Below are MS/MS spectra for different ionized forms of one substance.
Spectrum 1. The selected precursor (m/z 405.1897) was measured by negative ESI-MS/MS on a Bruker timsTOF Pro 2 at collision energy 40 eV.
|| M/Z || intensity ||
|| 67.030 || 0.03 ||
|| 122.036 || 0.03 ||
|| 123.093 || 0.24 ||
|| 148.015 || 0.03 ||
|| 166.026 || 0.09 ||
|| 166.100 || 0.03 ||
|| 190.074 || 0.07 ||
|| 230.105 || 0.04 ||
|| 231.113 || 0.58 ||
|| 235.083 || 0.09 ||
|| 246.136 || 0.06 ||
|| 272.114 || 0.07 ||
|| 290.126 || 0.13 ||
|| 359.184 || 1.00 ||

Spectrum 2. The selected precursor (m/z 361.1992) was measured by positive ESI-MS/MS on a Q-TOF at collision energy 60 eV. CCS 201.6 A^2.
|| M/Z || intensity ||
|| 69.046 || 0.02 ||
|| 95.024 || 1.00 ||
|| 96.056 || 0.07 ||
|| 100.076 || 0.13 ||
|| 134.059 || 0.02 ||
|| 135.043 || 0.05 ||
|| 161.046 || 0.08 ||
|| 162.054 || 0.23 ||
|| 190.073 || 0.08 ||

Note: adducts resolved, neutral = 360.1915 from 405.1897 as [M+HCOO]-, 360.1919 from 361.1992 as [M+H]+.
1. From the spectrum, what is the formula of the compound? C17H24N6O3
2. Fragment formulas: from the [M+HCOO]- precursor, 359.184 C17H23N6O3-; 272.114 C13H14N5O2-; 235.083 C10H11N4O3-; 190.074 C8H8N5O-; 123.093 C7H11N2-
3. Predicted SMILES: CC(C)(C)n1cc(C(=O)Nc2cnn(CC(=O)N3CCOCC3)c2)cn1
4. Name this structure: 1-tert-butyl-N-{1-[2-(morpholin-4-yl)-2-oxoethyl]-1H-pyrazol-4-yl}-1H-pyrazole-4-carboxamide
